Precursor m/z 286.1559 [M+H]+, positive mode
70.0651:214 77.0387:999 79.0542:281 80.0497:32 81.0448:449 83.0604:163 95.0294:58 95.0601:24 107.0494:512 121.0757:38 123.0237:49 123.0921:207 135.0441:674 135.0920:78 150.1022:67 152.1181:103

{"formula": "C16H19N3O2", "precursor_ion": "C16H20N3O2+", "smiles": "Cc1ccc(C(=O)N2CCCC(c3ccn[nH]3)C2)c(O)c1", "instrument": "Bruker timsTOF Pro 2", "collision_energy": "60 eV", "ccs": "164.4"}
